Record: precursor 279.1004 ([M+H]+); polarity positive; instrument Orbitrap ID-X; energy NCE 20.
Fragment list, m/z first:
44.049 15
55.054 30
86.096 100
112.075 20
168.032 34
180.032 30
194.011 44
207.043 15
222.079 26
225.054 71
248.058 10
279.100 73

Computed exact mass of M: 278.0934. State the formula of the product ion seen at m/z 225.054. C9H10ClN4O+. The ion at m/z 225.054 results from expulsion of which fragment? C4H6. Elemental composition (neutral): C13H15ClN4O. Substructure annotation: urea, benzene ring, pyrazole, aryl chloride. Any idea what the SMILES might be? CN(CC1CC1)C(=O)Nc1ccc(Cl)c2cn[nH]c12.
